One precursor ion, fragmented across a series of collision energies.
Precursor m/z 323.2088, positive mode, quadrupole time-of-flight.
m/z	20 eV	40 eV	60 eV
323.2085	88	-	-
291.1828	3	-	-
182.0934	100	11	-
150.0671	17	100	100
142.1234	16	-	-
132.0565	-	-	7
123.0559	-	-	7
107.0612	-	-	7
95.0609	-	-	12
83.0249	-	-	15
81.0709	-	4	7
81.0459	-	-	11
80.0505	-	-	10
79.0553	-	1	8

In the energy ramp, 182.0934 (C8H12N3O2+) starts as the base peak and 150.0671 (C7H8N3O+) ends as it.
Adduct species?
[M+H]+
For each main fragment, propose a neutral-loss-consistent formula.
182.0934 C8H12N3O2+, 150.0671 C7H8N3O+, 142.1234 C8H16NO+, 95.0609 C5H7N2+, 83.0249 C3H3N2O+, 81.0459 C4H5N2+
What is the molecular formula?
C16H26N4O3
What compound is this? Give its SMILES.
COCCc1cc(NC(=O)N2CCOCC3(CCC3)C2)n(C)n1
